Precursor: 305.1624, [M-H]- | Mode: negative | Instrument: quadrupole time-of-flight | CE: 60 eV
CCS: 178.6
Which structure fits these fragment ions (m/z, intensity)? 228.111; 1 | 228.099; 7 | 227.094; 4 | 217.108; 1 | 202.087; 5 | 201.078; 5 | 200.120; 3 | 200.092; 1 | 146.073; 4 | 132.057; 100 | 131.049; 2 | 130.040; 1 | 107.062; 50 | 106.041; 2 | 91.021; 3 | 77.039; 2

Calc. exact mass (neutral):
306.1692
Give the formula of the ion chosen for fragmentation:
C15H21N4O3-
Key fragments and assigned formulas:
201.078 C10H9N4O-; 132.057 C7H6N3-; 107.062 C6H7N2-
Fragment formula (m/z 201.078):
C10H9N4O-
Assign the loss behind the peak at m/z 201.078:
C5H12O2
Identify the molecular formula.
C15H22N4O3
Double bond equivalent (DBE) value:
7
Identify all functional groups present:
amide, lactam, piperazine, pyrazole
Suggested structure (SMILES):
CC1Cc2c(C(=O)N3CCNC(=O)C3(C)C)n[nH]c2C(C)O1
